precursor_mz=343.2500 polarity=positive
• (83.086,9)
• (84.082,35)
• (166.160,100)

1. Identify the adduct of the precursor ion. [M+H]+
2. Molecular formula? C20H30N4O
3. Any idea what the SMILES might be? NC(=O)N1CCc2ccc(NC3CCN(C4CCCCC4)CC3)cc21
4. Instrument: Bruker timsTOF Pro 2
5. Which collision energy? 40 eV
6. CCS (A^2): 182.7
